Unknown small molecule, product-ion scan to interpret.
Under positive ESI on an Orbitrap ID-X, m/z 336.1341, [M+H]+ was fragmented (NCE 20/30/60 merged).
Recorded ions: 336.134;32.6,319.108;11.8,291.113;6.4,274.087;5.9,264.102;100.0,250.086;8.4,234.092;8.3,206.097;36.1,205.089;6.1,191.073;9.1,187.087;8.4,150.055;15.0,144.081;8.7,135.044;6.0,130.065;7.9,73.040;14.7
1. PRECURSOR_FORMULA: C19H18N3O3+
2. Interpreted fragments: 264.102 C17H14NO2+; 206.097 C15H12N+; 150.055 C8H8NO2+
3. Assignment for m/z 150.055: C8H8NO2+
4. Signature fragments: 130.065 = indolylmethyl (quinolinium)
5. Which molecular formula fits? C19H17N3O3
6. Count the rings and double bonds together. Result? 13
7. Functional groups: amide, secondary amine, benzene ring, indole
8. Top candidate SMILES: NC(=O)C1Cc2c([nH]c3ccccc23)C(c2ccc3c(c2)OCO3)N1
